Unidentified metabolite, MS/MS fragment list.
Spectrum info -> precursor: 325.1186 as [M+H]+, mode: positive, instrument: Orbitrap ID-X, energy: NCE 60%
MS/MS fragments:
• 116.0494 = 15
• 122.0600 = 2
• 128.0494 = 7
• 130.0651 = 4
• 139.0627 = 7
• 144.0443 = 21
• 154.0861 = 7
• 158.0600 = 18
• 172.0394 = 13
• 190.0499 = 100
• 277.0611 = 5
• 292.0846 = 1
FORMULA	C18H16N2O4
SMILES	N(C(=O)c1c[nH]c2ccccc2c1=O)c1ccc(OC)cc1OC
